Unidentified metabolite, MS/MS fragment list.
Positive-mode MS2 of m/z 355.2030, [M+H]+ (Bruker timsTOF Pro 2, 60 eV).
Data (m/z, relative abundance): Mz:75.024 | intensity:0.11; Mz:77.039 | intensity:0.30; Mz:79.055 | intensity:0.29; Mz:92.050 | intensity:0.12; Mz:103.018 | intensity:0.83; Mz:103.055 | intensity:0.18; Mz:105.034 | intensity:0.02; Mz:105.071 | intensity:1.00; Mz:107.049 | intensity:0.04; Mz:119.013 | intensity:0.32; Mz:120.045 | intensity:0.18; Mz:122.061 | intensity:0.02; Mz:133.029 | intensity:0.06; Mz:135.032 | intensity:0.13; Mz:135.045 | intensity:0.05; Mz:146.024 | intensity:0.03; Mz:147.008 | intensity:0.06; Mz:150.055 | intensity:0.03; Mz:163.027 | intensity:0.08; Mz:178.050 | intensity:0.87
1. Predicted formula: C21H26N2O3
2. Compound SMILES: CCCCN(C(=O)c1cc(C(N)=O)ccc1OC)C(C)c1ccccc1
3. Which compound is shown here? N1-butyl-6-methoxy-N1-(1-phenylethyl)benzene-1,3-dicarboxamide
